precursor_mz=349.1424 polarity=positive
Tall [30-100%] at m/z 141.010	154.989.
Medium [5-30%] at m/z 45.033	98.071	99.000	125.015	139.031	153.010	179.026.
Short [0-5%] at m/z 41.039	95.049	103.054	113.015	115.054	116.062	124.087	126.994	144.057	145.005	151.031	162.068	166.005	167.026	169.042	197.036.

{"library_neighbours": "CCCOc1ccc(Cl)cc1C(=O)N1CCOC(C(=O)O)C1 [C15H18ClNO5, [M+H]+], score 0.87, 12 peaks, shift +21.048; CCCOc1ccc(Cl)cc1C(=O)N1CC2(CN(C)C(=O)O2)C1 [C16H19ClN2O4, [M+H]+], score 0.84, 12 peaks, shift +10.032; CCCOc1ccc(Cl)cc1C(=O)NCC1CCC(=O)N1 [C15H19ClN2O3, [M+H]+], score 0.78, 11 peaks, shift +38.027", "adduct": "[M+H]+", "formula": "C17H21ClN4O2", "precursor_ion": "C17H22ClN4O2+", "fragments": "154.989 C7H4ClO2+, 141.010 C7H6ClO+, 125.015 C7H6Cl+", "groups": "amide; benzene ring; aryl chloride", "smiles": "CCCOc1ccc(Cl)cc1C(=O)N1CC(n2nc(C)nc2C)C1", "instrument": "Orbitrap ID-X", "collision_energy": "60% (normalized)"}
